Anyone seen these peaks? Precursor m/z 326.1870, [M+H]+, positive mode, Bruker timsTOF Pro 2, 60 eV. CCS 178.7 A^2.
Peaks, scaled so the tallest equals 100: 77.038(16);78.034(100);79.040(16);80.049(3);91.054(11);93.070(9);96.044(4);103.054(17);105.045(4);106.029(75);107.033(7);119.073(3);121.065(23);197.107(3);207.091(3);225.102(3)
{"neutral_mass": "325.1790", "precursor_ion": "C19H24N3O2+", "diagnostic_ions": "91.054 = benzyl/tropylium; 77.038 = phenyl", "formula": "C19H23N3O2", "smiles": "O=C(Nc1ccc(CCN2CCC(O)CC2)cc1)c1ccncc1"}
